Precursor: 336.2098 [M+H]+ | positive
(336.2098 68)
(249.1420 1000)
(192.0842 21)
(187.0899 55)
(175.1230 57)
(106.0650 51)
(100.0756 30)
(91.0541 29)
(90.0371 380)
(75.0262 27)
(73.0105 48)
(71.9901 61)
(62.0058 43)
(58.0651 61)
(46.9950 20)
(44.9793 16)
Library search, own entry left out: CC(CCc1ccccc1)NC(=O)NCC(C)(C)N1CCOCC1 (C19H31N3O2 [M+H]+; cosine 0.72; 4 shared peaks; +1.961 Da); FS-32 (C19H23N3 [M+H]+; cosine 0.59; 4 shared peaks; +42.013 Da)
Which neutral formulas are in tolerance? C10H25N9O4 (-1.3 ppm), C18H29N3OS (-1.8 ppm), C11H26FN9S (+2.8 ppm), C18H26FN3O2 (+4.8 ppm); 9 CHNOPSFCl formulas within 5 ppm
What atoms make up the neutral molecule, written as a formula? C18H29N3OS
Annotated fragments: 249.1420 C14H21N2S+; 187.0899 C8H15N2OS+; 90.0371 C3H8NS+; 71.9901 C2H2NS+; 58.0651 C3H8N+
Neutral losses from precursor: C4H9NO (morpholine) to 249.1420
Groups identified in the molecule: tertiary amine, aniline nitrogen, benzene ring, morpholine
Tentative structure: C1CN(CCCNC(=S)Nc2ccc(CCCC)cc2)CCO1
MS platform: Orbitrap ID-X, MSn scans merged into one pseudo-MS2
Energy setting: NCE 20/30/40/60 merged
